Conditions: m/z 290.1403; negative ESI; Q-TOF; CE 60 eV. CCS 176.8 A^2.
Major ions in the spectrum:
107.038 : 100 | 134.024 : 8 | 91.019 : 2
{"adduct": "[M-H]-", "formula": "C16H21NO4", "name": "3-(2-cyclopropylpropanamido)-4-(propan-2-yloxy)benzoic acid", "smiles": "CC(C)Oc1ccc(C(=O)O)cc1NC(=O)C(C)C1CC1"}
